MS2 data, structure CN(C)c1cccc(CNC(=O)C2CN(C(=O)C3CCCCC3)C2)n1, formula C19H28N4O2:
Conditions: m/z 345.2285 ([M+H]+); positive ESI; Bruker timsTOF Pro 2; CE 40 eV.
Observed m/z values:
| m/z | INTENSITY |
| ---: | ---: |
| 345.2289 | 2 |
| 235.1557 | 7 |
| 206.1292 | 81 |
| 164.1185 | 23 |
| 152.1188 | 6 |
| 135.0921 | 100 |
| 106.0657 | 15 |
| 94.0657 | 7 |
| 83.0861 | 24 |
